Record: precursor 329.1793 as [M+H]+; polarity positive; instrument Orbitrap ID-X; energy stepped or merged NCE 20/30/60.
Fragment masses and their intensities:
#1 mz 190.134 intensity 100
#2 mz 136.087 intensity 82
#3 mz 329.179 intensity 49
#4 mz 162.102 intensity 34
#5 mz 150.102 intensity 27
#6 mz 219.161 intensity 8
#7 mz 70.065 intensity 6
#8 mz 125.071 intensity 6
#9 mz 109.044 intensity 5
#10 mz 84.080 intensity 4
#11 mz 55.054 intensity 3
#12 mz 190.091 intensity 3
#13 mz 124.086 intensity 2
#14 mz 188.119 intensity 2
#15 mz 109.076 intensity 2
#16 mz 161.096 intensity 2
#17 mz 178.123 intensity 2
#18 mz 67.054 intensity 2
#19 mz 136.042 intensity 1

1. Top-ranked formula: C18H24N4S
2. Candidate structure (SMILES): c12sccc1CN(C1CCN(c3nc(C)cc(C)n3)CC1)CC2
